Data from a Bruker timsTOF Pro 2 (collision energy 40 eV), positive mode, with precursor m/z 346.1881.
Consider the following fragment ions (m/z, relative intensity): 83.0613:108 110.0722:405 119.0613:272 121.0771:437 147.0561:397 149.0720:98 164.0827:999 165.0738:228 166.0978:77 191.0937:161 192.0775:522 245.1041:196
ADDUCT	[M+H]+
NEUTRAL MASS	345.1801
PRECURSOR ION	C17H24N5O3+
FORMULA	C17H23N5O3
RDBE	9
SMILES	Cn1cc(C2C(C(=O)NCc3ccno3)CC(=O)N2C(C)(C)C)cn1
